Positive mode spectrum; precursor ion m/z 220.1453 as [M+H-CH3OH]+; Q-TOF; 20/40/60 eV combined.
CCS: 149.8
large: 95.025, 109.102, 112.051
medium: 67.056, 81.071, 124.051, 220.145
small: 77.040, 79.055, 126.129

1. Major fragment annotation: 112.051 C4H6N3O+; 109.102 C8H13+; 95.025 C4H3N2O+
2. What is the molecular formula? C13H21N3O2
3. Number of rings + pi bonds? 5
4. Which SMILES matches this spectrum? COC1(CNC(=O)c2cc[nH]n2)CCC(C)CC1
